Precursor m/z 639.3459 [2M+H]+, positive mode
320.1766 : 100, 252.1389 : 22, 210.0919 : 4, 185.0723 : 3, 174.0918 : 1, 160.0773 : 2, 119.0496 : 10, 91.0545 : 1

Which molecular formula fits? C20H21N3O
Note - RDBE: 12
Annotated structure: CCCc1ccccc1NC(=O)c1cccc(Cn2ccnc2)c1
MS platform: Bruker timsTOF Pro 2
CE: 20/40/60 eV combined
Collision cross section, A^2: 247.0
